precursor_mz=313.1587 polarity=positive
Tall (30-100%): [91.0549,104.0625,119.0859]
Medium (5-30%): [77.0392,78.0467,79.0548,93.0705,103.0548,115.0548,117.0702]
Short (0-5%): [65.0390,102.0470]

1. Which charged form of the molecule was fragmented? [M+H]+
2. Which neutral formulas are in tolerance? C15H24N2O3S (+2.1 ppm), C13H26F2N2S2 (+2.8 ppm), C15H24F4S (-6.6 ppm); 35 CHNOPSFCl formulas within 10 ppm
3. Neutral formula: C15H24N2O3S
4. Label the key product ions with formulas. 119.0859 C9H11+; 104.0625 C8H8+; 91.0549 C7H7+
5. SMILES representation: CCc1ccc(CS(=O)(=O)NCC2CN(C)CCO2)cc1
6. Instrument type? Bruker timsTOF Pro 2
7. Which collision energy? 60 eV
8. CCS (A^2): 172.6
